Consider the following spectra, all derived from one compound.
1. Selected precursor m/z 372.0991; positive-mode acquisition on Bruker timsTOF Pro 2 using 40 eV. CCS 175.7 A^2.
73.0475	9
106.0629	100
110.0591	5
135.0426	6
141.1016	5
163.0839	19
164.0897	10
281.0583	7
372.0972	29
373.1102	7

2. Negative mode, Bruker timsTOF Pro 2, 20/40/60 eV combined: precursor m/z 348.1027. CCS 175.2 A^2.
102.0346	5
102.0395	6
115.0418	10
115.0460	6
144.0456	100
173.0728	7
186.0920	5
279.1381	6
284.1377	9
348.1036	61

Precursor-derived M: 349.1099 from 372.0991 as [M+Na]+, 349.1100 from 348.1027 as [M-H]-.
- What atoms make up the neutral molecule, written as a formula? C16H19N3O4S
- Assign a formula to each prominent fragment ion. from the [M+Na]+ precursor, 163.0839 C7H12N2NaO+, 141.1016 C7H13N2O+, 110.0591 C6H8NO+, 106.0629 C5H9NNa+
- Predicted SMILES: C(=O)(NC)C1CCCCN1S(=O)(=O)c1ccccc1-c1ccno1
- Putative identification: N-methyl-1-[2-(1,2-oxazol-5-yl)benzenesulfonyl]piperidine-2-carboxamide
